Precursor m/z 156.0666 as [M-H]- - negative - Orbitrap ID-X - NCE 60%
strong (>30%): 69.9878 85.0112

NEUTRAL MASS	157.0739
FORMULA	C7H11NO3
